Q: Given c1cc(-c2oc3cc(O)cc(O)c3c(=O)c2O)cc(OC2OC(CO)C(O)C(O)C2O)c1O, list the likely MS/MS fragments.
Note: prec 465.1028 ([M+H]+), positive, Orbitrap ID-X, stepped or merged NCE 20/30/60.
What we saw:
30-100%: [333.061	318.038	303.050]
5-30%: [465.103	85.028	153.018	317.030	229.050]
0-5%: [73.028	290.042	137.023	301.035]
